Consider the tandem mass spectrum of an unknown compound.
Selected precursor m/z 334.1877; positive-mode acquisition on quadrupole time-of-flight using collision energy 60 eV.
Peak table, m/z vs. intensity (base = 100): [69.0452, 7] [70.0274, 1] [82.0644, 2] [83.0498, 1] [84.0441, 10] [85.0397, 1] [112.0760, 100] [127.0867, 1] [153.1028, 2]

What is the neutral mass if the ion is [M+H]+? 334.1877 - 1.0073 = 333.1804 Da.
Of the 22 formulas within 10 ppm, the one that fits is C16H23N5O3 (+1.0 ppm, RDBE 8).
Explaining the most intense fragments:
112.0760 C6H10NO+, loss of C10H14N4O2
84.0441 C4H6NO+, loss of C12H18N4O2
69.0452 C3H5N2+, loss of C13H19N3O3
Give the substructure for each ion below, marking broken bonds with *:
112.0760 *CN1CCOC(C)C1*
Structure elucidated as Cc1noc(C2C(C)OCCN2Cc2nc(C3CCCC3)no2)n1; its formula is C16H23N5O3.
